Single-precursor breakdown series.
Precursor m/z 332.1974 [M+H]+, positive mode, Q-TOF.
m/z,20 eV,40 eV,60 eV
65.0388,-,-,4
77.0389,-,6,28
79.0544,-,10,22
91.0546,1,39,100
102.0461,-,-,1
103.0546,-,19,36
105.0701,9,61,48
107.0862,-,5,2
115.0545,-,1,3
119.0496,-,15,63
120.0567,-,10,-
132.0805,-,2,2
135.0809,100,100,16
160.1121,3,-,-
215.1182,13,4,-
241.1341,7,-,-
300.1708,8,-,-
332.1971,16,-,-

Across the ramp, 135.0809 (C9H11O+) is the base peak at the low end and 91.0546 (C7H7+) at the high end.
Q: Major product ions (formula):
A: 135.0809 C9H11O+; 120.0567 C6H6N3+; 119.0496 C8H7O+; 105.0701 C8H9+; 103.0546 C8H7+; 91.0546 C7H7+; 79.0544 C6H7+; 77.0389 C6H5+
Q: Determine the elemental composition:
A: C18H25N3O3
Q: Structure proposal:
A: C1(Oc2cnn(CC)c2)COCC1NCc1ccc(COC)cc1
